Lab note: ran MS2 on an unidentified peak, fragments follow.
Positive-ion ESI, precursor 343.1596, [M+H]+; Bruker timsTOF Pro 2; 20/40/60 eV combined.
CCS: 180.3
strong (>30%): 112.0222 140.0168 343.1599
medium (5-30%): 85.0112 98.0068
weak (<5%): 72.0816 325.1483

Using [M+H]+, the arithmetic 343.1596 - 1.0073 gives 342.1523 Da for M.
Taking C18H22N4OS from the 54 candidates at 10 ppm (+2.6 ppm error, RDBE 10).
Main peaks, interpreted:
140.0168 C6H6NOS+, loss of C12H17N3
112.0222 C5H6NS+, loss of C13H17N3O
98.0068 C4H4NS+, loss of C14H19N3O
Annotation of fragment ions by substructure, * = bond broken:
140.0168 *C(=O)CCc1cscn1
112.0222 *CCc1cscn1
98.0068 *Cc1cscn1
In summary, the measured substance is CN(C)CCn1ccc2ccc(NC(=O)CCc3cscn3)cc21, of composition C18H22N4OS.
